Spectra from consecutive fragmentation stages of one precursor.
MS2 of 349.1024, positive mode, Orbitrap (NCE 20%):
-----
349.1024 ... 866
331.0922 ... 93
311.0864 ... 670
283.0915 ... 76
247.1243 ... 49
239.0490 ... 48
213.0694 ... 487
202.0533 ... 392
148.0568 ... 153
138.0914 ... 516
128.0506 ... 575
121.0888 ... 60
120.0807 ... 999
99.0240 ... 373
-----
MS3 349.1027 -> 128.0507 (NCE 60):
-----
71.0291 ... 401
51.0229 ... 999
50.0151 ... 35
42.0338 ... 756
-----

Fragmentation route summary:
C14H19F2N2O4S+ -(C8H12FNO3S)-> C6H7FNO+
adduct: [M+H]+
formula: C14H18F2N2O4S
smiles: CN(C)c1cccc(S(=O)(=O)N2CCC(F)(F)C(C(=O)O)C2)c1
